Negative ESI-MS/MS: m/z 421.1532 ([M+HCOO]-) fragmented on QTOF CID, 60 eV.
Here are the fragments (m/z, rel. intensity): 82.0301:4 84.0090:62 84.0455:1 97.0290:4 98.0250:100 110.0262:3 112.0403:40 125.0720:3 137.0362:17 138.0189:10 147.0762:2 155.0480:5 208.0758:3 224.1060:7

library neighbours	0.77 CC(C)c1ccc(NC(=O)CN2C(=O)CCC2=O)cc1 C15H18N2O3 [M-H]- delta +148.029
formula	C18H21FN4O4
fragments	138.0189 C6H4NO3-; 137.0362 C6H5N2O2-; 112.0403 C5H6NO2-; 98.0250 C4H4NO2-; 84.0090 C3H2NO2-
smiles	O=C(CN1C(=O)CCC1=O)N1CCN(C(=O)NCc2ccc(F)cc2)CC1
name	4-[2-(2,5-dioxopyrrolidin-1-yl)acetyl]-N-[(4-fluorophenyl)methyl]piperazine-1-carboxamide
